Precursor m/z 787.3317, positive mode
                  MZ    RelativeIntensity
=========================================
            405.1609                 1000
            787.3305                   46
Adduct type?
[2M+Na]+
So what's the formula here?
C19H24F2N2O4
Which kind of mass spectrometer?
Bruker timsTOF Pro 2
Energy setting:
20 eV
Collision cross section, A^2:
267.8
